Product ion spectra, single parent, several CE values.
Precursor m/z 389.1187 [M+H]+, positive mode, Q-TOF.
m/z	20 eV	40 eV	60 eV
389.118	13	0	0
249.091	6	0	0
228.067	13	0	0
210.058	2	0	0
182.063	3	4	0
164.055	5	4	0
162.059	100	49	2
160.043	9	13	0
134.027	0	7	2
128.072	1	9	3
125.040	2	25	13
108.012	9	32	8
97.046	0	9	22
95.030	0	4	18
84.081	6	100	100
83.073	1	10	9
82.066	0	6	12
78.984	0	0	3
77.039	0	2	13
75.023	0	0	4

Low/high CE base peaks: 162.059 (C6H12NO2S+) / 84.081 (C5H10N+).
Assign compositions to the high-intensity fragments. 228.067 C10H11FNO4+, 162.059 C6H12NO2S+, 125.040 C7H6FO+, 108.012 C2H6NO2S+, 97.046 C6H6F+, 95.030 C6H4F+, 84.081 C5H10N+, 83.073 C5H9N+
Elemental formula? C16H21FN2O6S
Structure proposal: CS(=O)(=O)N1CCC(N(CC(=O)O)C(=O)COc2ccccc2F)CC1
